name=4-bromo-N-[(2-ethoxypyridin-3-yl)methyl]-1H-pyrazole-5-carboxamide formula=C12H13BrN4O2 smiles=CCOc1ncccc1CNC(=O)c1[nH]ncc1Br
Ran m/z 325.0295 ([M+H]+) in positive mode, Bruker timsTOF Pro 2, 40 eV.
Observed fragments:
mz = 78.0341,80.0495,108.0447,172.9350
Rel. Int. = 4,23,100,8
ann = C5H4N+,C5H6N+,C6H6NO+,C4H2BrN2O+
